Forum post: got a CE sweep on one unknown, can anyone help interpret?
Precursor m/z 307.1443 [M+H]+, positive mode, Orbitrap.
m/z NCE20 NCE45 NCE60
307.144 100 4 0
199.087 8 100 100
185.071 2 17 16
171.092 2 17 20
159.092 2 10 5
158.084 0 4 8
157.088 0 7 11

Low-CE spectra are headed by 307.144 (C19H19N2O2+); high-CE spectra are headed by 199.087 (C12H11N2O+).
FRAGMENTS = 199.087 C12H11N2O+, 185.071 C11H9N2O+, 171.092 C11H11N2+
FORMULA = C19H18N2O2
NAME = N-(2-methylquinolin-5-yl)-2-(m-tolyloxy)acetamide
SMILES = Cc1cccc(OCC(=O)Nc2cccc3nc(C)ccc23)c1
